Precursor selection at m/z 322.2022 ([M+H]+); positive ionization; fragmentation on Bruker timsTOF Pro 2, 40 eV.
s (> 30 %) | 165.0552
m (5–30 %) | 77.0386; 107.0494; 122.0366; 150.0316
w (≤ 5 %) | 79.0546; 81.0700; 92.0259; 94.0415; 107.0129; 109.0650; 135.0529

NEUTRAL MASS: 321.1940
PRECURSOR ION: C18H28NO4+
FRAGMENTS: 165.0552 C9H9O3+; 150.0316 C8H6O3+; 122.0366 C7H6O2+; 107.0494 C7H7O+; 77.0386 C6H5+
DIAGNOSTIC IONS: 77.0386 = phenyl
FORMULA: C18H27NO4
SMILES: O=C(NC(CCO)C1CCCCC1)c1cc(OC)ccc1OC
